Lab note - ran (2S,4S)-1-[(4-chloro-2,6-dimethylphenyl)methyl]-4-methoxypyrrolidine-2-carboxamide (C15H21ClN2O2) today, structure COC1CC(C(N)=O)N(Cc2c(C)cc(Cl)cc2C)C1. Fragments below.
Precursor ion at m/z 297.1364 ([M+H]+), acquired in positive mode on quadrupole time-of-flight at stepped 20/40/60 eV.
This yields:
Peak: 297.137 / 5 [C15H22ClN2O2+]; Peak: 252.116 / 2 [C14H19ClNO+]; Peak: 153.047 / 100 [C9H10Cl+]; Peak: 125.016 / 3 [C7H6Cl+]; Peak: 118.078 / 4 [C9H10+]; Peak: 117.071 / 7 [C9H9+]; Peak: 115.055 / 11 [C9H7+]; Peak: 91.055 / 7 [C7H7+]
